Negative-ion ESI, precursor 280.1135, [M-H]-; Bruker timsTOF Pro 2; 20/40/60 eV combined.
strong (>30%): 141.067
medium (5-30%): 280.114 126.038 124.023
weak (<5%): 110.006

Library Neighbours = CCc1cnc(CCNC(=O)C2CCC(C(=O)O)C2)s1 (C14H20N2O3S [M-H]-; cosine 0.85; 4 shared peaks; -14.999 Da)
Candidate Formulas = C13H16F5N (+1.7 ppm), C13H19N3O2S (+3.5 ppm), C9H19N3O7 (-5.4 ppm), C15H17F2NO2 (-7.0 ppm), C8H17F2N7S (-9.4 ppm); 21 CHNOPSFCl formulas within 10 ppm
Formula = C13H19N3O2S
Fragments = 141.067 C6H9N2O2-, 126.038 C6H8NS-, 124.023 C6H6NS-
Groups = amide, lactam, thiazole
Smiles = CCc1cnc(CCNC(=O)C2CCC(=O)N2C)s1
Name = N-[2-(5-ethyl-1,3-thiazol-2-yl)ethyl]-1-methyl-5-oxopyrrolidine-2-carboxamide
